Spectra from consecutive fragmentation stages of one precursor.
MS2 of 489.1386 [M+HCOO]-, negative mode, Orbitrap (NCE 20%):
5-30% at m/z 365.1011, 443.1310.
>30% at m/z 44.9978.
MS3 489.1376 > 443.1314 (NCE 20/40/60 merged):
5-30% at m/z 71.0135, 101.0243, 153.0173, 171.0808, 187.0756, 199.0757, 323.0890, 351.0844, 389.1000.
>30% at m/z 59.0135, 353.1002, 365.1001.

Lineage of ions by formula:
C25H26FO7S- -(CH2O2)-> C24H24FO5S-
{"formula": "C24H25FO5S", "class": "Organic oxygen compounds > Organooxygen compounds > Carbohydrates and carbohydrate conjugates", "smiles": "Cc1ccc(C2OC(CO)C(O)C(O)C2O)cc1Cc1ccc(-c2ccc(F)cc2)s1", "name": "Canagliflozin"}
